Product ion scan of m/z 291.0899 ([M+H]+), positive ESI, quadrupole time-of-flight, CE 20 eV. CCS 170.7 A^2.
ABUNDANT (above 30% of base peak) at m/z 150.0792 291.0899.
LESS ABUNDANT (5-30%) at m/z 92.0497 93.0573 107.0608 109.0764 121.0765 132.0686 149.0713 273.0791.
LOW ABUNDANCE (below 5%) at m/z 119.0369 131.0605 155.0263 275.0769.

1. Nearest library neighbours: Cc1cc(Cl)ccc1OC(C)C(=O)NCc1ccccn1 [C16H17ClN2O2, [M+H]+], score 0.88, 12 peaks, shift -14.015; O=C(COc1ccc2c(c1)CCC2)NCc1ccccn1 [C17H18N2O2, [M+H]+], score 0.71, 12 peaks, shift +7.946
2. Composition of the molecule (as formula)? C15H15ClN2O2
3. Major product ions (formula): 273.0791 C15H14ClN2O+, 150.0792 C8H10N2O+, 149.0713 C8H9N2O+, 132.0686 C8H8N2+, 121.0765 C7H9N2+, 109.0764 C6H9N2+, 107.0608 C6H7N2+, 92.0497 C6H6N+
4. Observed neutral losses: H2O (water) to 273.0791
5. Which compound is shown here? 2-(4-chloro-2-methylphenoxy)-N-[(pyridin-2-yl)methyl]acetamide
6. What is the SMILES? Cc1cc(Cl)ccc1OCC(=O)NCc1ccccn1
